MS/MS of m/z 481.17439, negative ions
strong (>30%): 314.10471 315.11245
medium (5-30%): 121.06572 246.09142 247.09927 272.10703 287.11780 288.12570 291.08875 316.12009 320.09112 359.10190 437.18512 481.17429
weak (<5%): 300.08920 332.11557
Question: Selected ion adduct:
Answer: [M-H]-
Question: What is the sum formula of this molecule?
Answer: C29H26N2O5
Question: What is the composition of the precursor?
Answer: C29H25N2O5-
Question: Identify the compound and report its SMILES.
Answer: C(=O)(O)C1(c2ccc(-c3ccc(-c4onc(C)c4NC(=O)OC(C)c4ccccc4)cc3)cc2)CC1
Question: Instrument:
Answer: Orbitrap ID-X
Question: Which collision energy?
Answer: NCE 20
